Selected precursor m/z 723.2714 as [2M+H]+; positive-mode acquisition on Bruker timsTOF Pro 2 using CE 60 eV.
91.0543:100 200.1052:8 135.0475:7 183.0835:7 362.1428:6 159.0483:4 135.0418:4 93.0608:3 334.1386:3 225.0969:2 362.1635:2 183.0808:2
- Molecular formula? C22H19NO4
- What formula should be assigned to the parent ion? C44H39N2O8+
- Note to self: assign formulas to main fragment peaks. 200.1052 C13H14NO+; 91.0543 C7H7+
- Anyone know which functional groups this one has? amide; benzene ring
- Any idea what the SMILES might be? c1cc(OCc2ccccc2)ccc1NC(=O)C1COc2ccccc2O1
